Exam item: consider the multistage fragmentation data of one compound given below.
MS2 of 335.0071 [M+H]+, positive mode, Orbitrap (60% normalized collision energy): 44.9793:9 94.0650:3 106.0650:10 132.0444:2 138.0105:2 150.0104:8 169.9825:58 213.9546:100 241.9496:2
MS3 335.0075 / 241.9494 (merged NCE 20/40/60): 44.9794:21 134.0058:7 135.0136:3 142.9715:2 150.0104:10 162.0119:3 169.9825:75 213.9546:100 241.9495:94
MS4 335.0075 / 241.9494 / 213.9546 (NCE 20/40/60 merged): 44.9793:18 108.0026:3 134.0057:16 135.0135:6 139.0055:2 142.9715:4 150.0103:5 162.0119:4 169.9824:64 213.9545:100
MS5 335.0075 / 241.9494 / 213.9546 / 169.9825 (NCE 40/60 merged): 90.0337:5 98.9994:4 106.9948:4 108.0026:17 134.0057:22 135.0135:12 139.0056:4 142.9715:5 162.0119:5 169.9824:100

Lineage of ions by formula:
C15H12ClN2OS2+, minus C6H7N gives C9H5ClNOS2+, minus CO gives C8H5ClNS2+, minus CS gives C7H5ClNS+
1. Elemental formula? C15H11ClN2OS2
2. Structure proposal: O=C(CSc1nc2cc(Cl)ccc2s1)Nc1ccccc1
